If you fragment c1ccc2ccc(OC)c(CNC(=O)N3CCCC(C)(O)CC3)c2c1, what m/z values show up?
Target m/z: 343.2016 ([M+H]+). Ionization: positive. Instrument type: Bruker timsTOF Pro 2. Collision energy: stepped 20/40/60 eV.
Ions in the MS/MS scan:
strong (>30%): 112.1125 141.0702 156.1025 167.1183 171.0808
medium (5-30%): 115.0548 138.0918 185.1290
Ion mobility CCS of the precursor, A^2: 180.4
